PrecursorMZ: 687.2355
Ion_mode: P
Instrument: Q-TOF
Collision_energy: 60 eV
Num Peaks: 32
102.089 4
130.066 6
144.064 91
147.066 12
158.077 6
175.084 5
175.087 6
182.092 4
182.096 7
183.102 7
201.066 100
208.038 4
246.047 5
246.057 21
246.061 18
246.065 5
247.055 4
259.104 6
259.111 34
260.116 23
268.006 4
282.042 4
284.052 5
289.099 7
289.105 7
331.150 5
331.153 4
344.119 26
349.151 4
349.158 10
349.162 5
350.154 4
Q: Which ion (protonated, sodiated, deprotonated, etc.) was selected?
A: [2M+H]+
Q: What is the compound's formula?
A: C15H16F3N3O3
Q: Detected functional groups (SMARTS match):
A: alcohol, urea, benzene ring, pyridine, trifluoromethyl
Q: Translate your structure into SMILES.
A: CN(CC(O)C(F)(F)F)C(=O)NCc1cc(=O)[nH]c2ccccc12
